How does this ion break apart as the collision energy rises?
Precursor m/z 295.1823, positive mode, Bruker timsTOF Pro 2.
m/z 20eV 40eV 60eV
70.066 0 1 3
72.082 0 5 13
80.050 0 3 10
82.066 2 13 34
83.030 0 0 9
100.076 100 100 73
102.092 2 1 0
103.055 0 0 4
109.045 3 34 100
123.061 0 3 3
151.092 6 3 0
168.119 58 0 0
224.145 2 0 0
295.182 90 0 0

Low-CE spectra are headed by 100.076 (C5H10NO+); high-CE spectra are headed by 109.045 (C7H6F+).
Which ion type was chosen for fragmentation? [M+H]+
What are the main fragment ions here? 168.119 C10H15FN+; 109.045 C7H6F+; 100.076 C5H10NO+; 82.066 C5H8N+; 72.082 C4H10N+
Assigned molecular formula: C16H23FN2O2
Identify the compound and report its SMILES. CC1OCCNC1C(=O)NCC(C)(C)c1ccccc1F
